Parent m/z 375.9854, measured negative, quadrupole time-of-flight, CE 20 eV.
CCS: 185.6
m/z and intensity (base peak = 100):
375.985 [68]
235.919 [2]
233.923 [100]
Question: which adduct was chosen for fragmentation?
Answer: [M-H]-
Question: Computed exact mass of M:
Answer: 376.9933
Question: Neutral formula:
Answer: C13H16BrNO5S
Question: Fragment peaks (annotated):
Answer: 233.923 C6H5BrNO2S-
Question: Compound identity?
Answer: 4-[(3-bromobenzenesulfonamido)methyl]oxane-4-carboxylic acid
Question: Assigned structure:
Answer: O=C(O)C1(CNS(=O)(=O)c2cccc(Br)c2)CCOCC1
